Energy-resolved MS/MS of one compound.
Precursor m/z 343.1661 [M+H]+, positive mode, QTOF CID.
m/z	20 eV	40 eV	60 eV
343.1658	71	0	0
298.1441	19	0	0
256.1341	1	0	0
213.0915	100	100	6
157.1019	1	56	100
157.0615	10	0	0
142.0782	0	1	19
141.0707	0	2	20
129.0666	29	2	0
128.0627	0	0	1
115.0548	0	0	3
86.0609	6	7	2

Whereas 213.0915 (C14H13O2+) is the most intense fragment under gentle conditions, 157.1019 (C12H13+) prevails under harsh ones.
Which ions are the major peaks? 298.1441 C18H20NO3+; 213.0915 C14H13O2+; 157.1019 C12H13+; 142.0782 C11H10+; 141.0707 C11H9+; 129.0666 C5H9N2O2+
Identify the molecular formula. C19H22N2O4
In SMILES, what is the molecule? CC(C)c1cccc(-c2ccc(C(=O)N3CCOC(C(N)=O)C3)o2)c1
Which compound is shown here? 4-{5-[3-(propan-2-yl)phenyl]furan-2-carbonyl}morpholine-2-carboxamide
